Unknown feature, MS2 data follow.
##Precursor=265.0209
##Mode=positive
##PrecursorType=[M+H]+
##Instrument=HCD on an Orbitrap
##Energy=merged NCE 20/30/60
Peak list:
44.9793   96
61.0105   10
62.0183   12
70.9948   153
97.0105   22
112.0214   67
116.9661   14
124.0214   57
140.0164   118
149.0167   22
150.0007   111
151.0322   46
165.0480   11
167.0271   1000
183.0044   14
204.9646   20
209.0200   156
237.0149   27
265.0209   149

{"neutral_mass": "264.0140", "precursor_ion": "C10H9N4OS2+", "fragments": "167.0271 C7H7N2OS+, 151.0322 C7H7N2S+, 150.0007 C7H4NOS+", "formula": "C10H8N4OS2", "rdbe": "9", "groups": "thiophene; pyrimidine", "smiles": "Cc1csc2c(=O)n(Cc3csnn3)cnc12"}
